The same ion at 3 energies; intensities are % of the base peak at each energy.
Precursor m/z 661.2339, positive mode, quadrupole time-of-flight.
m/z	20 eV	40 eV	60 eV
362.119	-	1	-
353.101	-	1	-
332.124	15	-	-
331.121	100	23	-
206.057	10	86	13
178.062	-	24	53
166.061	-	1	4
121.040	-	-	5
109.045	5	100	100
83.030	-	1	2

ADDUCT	[2M+H]+
FORMULA	C16H15FN4O3
SMILES	c1cc(CNC(=O)Cn2c(=O)c(C#N)c(C)n(C)c2=O)ccc1F
